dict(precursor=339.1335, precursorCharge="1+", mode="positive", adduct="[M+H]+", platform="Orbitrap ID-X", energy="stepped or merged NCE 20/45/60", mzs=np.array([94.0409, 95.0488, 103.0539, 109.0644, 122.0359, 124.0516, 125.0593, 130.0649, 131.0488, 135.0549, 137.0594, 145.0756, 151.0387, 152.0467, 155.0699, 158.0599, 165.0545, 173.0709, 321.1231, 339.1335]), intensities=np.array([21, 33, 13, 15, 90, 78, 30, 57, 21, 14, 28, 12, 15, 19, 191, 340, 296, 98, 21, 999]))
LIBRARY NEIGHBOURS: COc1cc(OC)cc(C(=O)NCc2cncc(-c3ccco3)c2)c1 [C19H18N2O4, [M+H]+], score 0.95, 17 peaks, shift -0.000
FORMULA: C19H18N2O4
FRAGMENTS: 173.0709 C10H9N2O+, 165.0545 C9H9O3+, 158.0599 C10H8NO+, 130.0649 C9H8N+, 125.0593 C7H9O2+, 124.0516 C7H8O2+, 122.0359 C7H6O2+, 95.0488 C6H7O+
SMILES: c1c(OC)cc(OC)cc1C(=O)NCc1ccc(-c2ccoc2)nc1
